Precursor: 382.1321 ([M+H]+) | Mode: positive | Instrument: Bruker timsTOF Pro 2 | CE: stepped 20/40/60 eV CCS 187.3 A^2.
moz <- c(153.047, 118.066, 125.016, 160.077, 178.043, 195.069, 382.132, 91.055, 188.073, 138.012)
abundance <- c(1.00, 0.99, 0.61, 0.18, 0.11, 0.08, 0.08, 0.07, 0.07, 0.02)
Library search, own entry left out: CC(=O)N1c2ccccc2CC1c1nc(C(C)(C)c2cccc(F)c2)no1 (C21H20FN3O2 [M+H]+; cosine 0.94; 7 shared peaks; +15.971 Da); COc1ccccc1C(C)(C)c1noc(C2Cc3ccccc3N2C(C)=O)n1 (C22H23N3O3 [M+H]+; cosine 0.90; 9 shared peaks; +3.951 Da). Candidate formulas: C12H22F3NO9 (+0.4 ppm), C21H20ClN3O2 (+1.1 ppm), C13H26F3NO4S2 (-1.9 ppm), C16H21Cl2N7 (+3.3 ppm), C12H26Cl2FN3O5 (+3.9 ppm); 118 CHNOPSFCl formulas within 10 ppm. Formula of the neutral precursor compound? C21H20ClN3O2. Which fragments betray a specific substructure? 125.016 = chlorobenzyl, 91.055 = benzyl/tropylium. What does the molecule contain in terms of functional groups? amide; benzene ring; aryl chloride. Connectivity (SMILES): CC(=O)N1c2ccccc2CC1c1nc(C(C)(C)c2ccc(Cl)cc2)no1.
